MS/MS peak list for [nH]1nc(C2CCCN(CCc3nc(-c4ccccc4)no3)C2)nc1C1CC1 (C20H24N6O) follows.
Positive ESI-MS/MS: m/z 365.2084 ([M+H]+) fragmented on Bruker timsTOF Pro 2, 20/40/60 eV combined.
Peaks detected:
mass_to_charge: [96.081,136.087,162.103,177.114,205.145,207.157,365.209]
int: [4,12,18,3,100,3,21]
CCS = 183.3
